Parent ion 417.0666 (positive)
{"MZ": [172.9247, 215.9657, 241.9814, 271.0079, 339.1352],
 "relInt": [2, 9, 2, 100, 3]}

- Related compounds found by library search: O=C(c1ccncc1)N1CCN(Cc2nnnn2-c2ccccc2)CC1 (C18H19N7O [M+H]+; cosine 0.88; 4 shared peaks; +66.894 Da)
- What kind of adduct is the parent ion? [M+H]+
- What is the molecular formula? C17H17BrN6O2
- Fragmentation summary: 271.0079 C10H12BrN2O2+; 215.9657 C7H7BrNO2+
- Write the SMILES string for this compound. O=C(c1ccc(Br)o1)N1CCN(Cc2nnnn2-c2ccccc2)CC1
- MS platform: Orbitrap ID-X
- Collision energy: 20% (normalized)
